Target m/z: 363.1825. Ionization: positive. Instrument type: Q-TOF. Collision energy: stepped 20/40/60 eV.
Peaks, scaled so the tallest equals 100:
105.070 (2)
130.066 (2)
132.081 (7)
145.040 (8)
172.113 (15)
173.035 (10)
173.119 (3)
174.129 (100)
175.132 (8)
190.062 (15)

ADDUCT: [M+H]+
FORMULA: C21H22N4O2
SMILES: CC(NC(=O)c1n[nH]c2ccccc2c1=O)c1cccc(N2CCCC2)c1
NAME: 4-oxo-N-{1-[3-(pyrrolidin-1-yl)phenyl]ethyl}-1,4-dihydrocinnoline-3-carboxamide
